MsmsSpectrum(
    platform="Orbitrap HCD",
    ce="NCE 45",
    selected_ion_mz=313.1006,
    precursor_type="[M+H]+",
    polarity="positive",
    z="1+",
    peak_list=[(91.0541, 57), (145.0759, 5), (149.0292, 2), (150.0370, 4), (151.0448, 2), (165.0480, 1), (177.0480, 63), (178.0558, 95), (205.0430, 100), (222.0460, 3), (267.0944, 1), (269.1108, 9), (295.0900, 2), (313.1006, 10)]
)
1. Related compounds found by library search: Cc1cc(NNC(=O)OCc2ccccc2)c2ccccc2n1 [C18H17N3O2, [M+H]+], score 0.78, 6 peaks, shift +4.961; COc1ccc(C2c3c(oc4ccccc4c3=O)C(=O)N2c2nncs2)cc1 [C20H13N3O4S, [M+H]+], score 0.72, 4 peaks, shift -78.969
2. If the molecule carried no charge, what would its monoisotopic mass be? 312.0932
3. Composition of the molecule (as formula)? C17H16N2O2S
4. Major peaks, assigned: 205.0430 C10H9N2OS+; 178.0558 C9H10N2S+; 177.0480 C9H9N2S+
5. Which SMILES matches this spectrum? Cc1cc(C)c2c(N)c(C(=O)OCc3ccccc3)sc2n1
